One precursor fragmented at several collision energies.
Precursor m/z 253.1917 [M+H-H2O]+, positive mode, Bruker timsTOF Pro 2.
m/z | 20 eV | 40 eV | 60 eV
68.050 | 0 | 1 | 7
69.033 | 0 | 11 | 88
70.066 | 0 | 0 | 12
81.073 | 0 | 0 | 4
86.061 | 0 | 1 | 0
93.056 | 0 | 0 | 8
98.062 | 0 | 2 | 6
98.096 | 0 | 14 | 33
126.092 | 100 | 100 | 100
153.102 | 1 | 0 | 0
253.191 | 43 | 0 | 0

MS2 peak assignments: 126.092 C7H12NO+; 98.096 C6H12N+; 70.066 C4H8N+; 69.033 C4H5O+
Formula: C14H26N2O3
Candidate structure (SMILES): CCC(C(=O)NC(CO)CC(C)C)N1CCCC1=O
